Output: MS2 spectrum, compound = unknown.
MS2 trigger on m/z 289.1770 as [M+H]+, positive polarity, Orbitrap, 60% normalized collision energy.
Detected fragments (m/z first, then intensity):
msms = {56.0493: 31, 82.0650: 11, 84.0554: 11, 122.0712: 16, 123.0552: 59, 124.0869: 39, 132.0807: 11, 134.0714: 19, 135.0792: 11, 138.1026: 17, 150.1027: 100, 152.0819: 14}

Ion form [M+H]+; neutral M computed as 289.1770 - 1.0073 = 288.1697.
Candidates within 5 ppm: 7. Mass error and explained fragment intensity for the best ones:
C14H20N6O -0.5 ppm, 100%
C14H28N2S2 +1.2 ppm, 12%
C11H21FN6O2 -4.4 ppm, 91%
Final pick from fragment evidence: C14H20N6O, at -0.5 ppm, RDBE 8.
Major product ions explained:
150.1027 C8H12N3+, loss of C6H9N3O
138.1026 C7H12N3+, loss of C7H9N3O
134.0714 C7H8N3+, loss of C7H13N3O
124.0869 C6H10N3+, loss of C8H11N3O
123.0552 C6H7N2O+, loss of C8H14N4
122.0712 C6H8N3+, loss of C8H13N3O
56.0493 C3H6N+, loss of C11H15N5O
These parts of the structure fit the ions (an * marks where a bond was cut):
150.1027 *CCC(CC*)c1nncn1C
123.0552 *c1cc(C)nc(OC)n1
Compound: n1(C)cnnc1C1CCN(c2cc(C)nc(OC)n2)CC1; Formula: C14H20N6O
